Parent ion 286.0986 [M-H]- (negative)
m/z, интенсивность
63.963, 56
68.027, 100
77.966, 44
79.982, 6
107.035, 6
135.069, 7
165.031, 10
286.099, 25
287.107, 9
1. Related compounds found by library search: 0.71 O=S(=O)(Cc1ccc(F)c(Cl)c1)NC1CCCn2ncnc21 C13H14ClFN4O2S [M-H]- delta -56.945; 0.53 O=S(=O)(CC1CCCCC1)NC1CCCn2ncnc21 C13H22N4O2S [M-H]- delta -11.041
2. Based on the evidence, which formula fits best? C10H17N5O3S
3. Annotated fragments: 135.069 C6H7N4-, 79.982 H2NO2S-, 77.966 NO2S-, 68.027 C2H2N3-, 63.963 O2S-
4. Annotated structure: C1CN(S(=O)(=O)NC2CCCn3ncnc32)CCO1
5. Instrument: Bruker timsTOF Pro 2
6. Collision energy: 40 eV
7. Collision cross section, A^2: 162.1
